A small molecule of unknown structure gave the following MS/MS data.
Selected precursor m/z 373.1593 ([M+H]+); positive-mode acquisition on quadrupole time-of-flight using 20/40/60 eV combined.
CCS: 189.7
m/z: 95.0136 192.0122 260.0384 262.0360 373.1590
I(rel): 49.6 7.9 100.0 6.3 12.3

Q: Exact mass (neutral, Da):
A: 372.1508
Q: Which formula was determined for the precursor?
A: C20H25N2O3S+
Q: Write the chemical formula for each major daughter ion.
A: 260.0384 C13H10NO3S+, 192.0122 C9H6NO2S+, 95.0136 C5H3O2+
Q: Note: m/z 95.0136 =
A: C5H3O2+
Q: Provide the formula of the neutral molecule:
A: C20H24N2O3S
Q: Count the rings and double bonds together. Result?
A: 10
Q: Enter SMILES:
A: CC1(C)CN(C(=O)c2c(NC(=O)c3ccco3)sc3c2CCC3)C1(C)C
